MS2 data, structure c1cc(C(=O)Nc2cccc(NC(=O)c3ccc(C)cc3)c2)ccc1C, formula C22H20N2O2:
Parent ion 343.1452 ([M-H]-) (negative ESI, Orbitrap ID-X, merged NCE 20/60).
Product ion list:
41.9980 [0.06][CNO-] 91.0548 [0.02][C7H7-] 107.0609 [0.04][C6H7N2-] 133.0403 [0.04][C7H5N2O-] 159.0194 [0.09][C8H3N2O2-] 208.0762 [0.06][C14H10NO-] 223.0872 [0.02][C14H11N2O-] 225.1028 [0.05][C14H13N2O-]
251.0821 [0.26][C15H11N2O2-] 343.1452 [1.00][C22H19N2O2-]
